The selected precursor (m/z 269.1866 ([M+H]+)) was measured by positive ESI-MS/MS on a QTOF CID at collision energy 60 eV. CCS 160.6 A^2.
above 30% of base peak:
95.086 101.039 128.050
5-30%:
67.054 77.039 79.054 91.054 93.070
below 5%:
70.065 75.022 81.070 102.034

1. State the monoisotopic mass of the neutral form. 268.1787
2. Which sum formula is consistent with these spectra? C14H24N2O3
3. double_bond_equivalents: 4
4. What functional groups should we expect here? amide, lactam, alcohol
5. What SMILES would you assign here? CN1CCCN(C(=O)C(O)C2CCCCC2)CC1=O
